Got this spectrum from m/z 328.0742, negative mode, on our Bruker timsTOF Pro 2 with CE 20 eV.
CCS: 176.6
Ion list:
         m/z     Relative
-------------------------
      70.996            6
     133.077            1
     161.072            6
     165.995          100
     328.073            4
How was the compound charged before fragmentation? [M-H]-
Give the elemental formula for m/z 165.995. C5H3F3NS-
Neutral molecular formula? C14H14F3N3OS
Sum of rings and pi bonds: 8
2D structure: c1(C(=O)NCc2cc(C)nc(C)c2)sc(C(F)(F)F)nc1C
